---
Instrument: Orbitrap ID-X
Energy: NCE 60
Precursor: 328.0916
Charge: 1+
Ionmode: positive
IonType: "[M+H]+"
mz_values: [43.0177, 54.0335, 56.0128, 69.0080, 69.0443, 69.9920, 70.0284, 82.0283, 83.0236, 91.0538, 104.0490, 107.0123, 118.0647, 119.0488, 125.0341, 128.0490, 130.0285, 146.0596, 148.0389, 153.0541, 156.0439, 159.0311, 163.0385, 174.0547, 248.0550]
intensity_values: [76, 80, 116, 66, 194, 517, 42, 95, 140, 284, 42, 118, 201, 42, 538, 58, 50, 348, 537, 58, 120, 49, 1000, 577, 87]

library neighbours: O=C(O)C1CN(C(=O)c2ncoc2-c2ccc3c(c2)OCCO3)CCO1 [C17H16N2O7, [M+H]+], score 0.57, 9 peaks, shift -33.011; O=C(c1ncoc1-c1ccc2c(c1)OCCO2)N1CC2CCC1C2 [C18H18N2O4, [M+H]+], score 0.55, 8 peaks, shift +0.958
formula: C16H13N3O5
fragments: 174.0547 C10H8NO2+, 156.0439 C10H6NO+, 148.0389 C8H6NO2+, 146.0596 C9H8NO+, 125.0341 C5H5N2O2+, 91.0538 C7H7+, 83.0236 C3H3N2O+, 69.0443 C3H5N2+
groups: amide; benzene ring
smiles: Cc1cc(NC(=O)c2cc(-c3ccc4c(c3)OCCO4)on2)no1
name: 5-(2,3-dihydro-1,4-benzodioxin-6-yl)-N-(5-methyl-1,2-oxazol-3-yl)-1,2-oxazole-3-carboxamide
